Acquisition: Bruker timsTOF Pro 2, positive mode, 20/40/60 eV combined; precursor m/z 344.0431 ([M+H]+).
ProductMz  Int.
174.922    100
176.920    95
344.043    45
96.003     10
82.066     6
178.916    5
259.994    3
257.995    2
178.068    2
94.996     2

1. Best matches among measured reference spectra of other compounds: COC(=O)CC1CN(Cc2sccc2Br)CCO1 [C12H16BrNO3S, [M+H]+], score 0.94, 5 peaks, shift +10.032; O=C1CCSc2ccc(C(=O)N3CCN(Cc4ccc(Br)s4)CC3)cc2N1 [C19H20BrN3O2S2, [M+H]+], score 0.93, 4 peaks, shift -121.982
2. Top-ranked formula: C13H18BrN3OS
3. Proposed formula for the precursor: C13H19BrN3OS+
4. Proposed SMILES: O=C1NCCN1C1CCN(Cc2sccc2Br)CC1
